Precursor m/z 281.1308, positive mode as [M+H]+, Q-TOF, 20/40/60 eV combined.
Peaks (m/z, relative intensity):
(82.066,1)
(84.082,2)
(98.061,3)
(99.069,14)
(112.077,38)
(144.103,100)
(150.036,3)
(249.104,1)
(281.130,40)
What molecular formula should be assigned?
C14H17FN2O3
Q: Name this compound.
6-fluoro-2-{[2-(methoxymethyl)morpholin-4-yl]methyl}-1,3-benzoxazole
Candidate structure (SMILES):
COCC1CN(Cc2nc3ccc(F)cc3o2)CCO1
